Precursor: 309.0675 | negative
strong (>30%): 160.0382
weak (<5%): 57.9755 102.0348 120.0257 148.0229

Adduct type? [M-H]-
What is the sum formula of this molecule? C15H13F3N2S
Interpreted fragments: 160.0382 C7H5F3N-
Which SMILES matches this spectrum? FC(F)(F)c1cccc(NC(=S)NCc2ccccc2)c1
Identify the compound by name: N-benzyl-N'-[3-(trifluoromethyl)phenyl]thiourea
Instrument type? Orbitrap ID-X
Collision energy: NCE 60%
